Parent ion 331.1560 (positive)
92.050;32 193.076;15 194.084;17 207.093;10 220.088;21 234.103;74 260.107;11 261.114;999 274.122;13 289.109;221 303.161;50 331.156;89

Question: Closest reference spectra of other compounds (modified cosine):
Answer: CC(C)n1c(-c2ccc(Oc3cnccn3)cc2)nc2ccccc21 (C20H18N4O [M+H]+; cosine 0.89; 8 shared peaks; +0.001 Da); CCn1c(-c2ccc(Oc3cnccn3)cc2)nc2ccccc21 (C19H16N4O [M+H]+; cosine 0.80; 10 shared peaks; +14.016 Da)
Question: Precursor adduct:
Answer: [M+H]+
Question: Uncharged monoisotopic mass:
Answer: 330.1481
Question: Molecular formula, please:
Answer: C20H18N4O
Question: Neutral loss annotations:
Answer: CO (carbon monoxide) to 303.161, C3H6 (propene) to 289.109
Question: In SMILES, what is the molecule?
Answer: CCCn1c(-c2ccc(Oc3cnccn3)cc2)nc2ccccc21
Question: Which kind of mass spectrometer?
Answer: Bruker timsTOF Pro 2
Question: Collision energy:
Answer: 40 eV
Question: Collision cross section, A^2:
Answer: 183.6
